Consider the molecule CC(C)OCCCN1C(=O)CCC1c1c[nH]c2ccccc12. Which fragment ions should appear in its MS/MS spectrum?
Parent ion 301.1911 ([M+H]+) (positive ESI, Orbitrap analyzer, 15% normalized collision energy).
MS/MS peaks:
126.091|26 142.086|9 184.133|9 241.133|100 259.144|5
301.191|31
